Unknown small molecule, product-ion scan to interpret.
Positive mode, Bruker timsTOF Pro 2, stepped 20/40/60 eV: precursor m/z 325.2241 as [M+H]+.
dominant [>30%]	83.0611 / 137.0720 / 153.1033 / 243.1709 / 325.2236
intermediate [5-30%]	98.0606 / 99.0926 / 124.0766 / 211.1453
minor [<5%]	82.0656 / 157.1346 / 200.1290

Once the [M+H]+ adduct is accounted for, M = 325.2241 - 1.0073 = 324.2168 Da.
Searched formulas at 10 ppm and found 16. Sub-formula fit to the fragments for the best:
C16H28N4O3 +2.1 ppm, 77%
C10H29N8O2P +5.3 ppm, 51%
C9H25FN10O2 +6.9 ppm, 49%
Preferred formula C16H28N4O3 -- +2.1 ppm, RDBE 5, strongest fragment support.
Taking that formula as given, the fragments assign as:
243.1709 C12H23N2O3+, loss of C4H6N2
211.1453 C11H19N2O2+, loss of C5H10N2O
153.1033 C8H13N2O+, loss of C8H16N2O2
137.0720 C7H9N2O+, loss of C9H20N2O2
124.0766 C7H10NO+, loss of C9H19N3O2
99.0926 C5H11N2+, loss of C11H18N2O3
83.0611 C4H7N2+, loss of C12H22N2O3
Fragment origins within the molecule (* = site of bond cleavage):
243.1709 *CCC(=O)N1CCN(C(COC)COC)CC1
137.0720 *C(=O)CCn1cc(C)cn1
83.0611 *n1cc(C)cn1
Conclusion: 1-[4-(1,3-dimethoxypropan-2-yl)piperazin-1-yl]-3-(4-methyl-1H-pyrazol-1-yl)propan-1-one, C16H28N4O3, COCC(COC)N1CCN(C(=O)CCn2cc(C)cn2)CC1.
